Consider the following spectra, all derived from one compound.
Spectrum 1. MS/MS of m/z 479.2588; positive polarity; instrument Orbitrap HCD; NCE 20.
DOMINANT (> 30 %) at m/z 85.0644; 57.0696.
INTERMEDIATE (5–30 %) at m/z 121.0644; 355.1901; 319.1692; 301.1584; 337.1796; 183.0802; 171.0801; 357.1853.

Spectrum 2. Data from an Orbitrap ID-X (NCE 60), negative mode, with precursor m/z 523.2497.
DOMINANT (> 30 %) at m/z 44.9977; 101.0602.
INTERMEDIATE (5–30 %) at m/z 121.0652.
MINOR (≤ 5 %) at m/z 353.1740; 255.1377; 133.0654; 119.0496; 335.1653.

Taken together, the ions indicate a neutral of 478.2515 from 479.2588 as [M+H]+; 478.2515 from 523.2497 as [M+HCOO]-.
Formula: C27H36F2O5
Fragments: from the [M+H]+ precursor, 355.1901 C22H27O4+, 337.1796 C22H25O3+, 121.0644 C8H9O+, 85.0644 C5H9O+, 57.0696 C4H9+
Name: diflucortolone valerate
Smiles: CCCCC(=O)OCC(=O)C1C(C)CC2C3CC(F)C4=CC(=O)C=CC4(C)C3(F)C(O)CC21C
